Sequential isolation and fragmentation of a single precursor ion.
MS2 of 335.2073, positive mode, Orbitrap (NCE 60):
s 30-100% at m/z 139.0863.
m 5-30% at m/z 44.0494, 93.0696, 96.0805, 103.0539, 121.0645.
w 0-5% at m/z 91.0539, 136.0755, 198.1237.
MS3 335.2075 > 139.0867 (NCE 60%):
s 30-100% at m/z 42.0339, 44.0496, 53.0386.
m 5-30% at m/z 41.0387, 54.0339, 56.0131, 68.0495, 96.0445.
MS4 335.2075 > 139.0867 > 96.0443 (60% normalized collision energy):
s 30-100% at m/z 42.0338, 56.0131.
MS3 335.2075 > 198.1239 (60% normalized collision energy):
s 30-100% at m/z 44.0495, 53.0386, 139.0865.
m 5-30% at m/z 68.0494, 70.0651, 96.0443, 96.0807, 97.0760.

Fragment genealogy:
C17H27N4O3+ -(C10H16N2O2)-> C7H11N2O+ -(C2H5N)-> C5H6NO+
C17H27N4O3+ -(C8H11NO)-> C9H16N3O2+
Adduct	[M+H]+
Formula	C17H26N4O3
Smiles	CNC(=O)CN1CCC(NC(=O)N2CCC(c3ccco3)C2)CC1
